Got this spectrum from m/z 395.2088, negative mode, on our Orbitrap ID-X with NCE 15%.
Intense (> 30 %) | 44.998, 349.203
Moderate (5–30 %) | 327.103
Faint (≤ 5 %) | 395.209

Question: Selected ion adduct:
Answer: [M+HCOO]-
Question: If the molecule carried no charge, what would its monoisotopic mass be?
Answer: 350.2107
Question: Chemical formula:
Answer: C21H26N4O
Question: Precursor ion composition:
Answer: C22H27N4O3-
Question: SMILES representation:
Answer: O=C(NC1CCc2nc[nH]c2C1)NC1C2CCC1Cc1ccccc1C2
